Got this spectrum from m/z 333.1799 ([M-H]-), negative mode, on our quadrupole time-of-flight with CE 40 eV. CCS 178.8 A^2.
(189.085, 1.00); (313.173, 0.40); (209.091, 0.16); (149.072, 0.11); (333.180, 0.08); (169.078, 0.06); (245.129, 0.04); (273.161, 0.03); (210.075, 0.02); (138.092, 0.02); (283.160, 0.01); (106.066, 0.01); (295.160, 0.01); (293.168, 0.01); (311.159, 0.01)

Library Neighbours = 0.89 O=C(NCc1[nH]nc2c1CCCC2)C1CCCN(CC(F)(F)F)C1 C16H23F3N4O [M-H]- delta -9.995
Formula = C16H25F3N2O2
Groups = amide; alcohol; tertiary amine; piperidine; trifluoromethyl
Smiles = O=C(NC1C2CCC(C2)C1CO)C1CCN(CC(F)(F)F)CC1
